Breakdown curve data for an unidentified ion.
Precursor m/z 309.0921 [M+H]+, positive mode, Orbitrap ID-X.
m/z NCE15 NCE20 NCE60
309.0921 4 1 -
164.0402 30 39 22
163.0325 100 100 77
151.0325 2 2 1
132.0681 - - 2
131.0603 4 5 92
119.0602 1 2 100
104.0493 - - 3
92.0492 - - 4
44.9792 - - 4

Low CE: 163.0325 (C8H7N2S+) most intense. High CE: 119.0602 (C7H7N2+) most intense.
1. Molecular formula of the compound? C15H12N6S
2. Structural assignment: c1ccc(-n2nnnc2SCc2nc3ccccc3[nH]2)cc1
